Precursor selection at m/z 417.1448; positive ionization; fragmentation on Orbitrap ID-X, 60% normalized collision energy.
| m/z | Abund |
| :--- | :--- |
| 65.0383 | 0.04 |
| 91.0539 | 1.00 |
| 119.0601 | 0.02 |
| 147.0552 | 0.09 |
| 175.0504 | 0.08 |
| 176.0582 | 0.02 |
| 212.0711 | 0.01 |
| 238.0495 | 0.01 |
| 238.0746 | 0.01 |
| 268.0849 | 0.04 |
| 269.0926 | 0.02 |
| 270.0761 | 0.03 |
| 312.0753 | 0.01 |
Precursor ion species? [M+H]+. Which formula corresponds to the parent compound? C24H20N2O5. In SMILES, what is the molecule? COC(=O)c1ccc(Oc2cn[nH]c2-c2ccc(OCc3ccccc3)cc2O)cc1.
